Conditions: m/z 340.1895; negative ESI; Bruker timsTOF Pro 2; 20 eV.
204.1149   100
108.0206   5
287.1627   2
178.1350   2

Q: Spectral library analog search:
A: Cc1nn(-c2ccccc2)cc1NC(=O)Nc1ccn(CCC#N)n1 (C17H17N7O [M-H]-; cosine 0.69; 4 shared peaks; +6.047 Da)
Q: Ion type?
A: [M-H]-
Q: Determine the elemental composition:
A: C17H23N7O
Q: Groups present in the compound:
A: nitrile, urea, pyrazole
Q: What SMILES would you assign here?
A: N#CCCn1ccc(NC(=O)Nc2cc(CC3CCCCC3)n[nH]2)n1
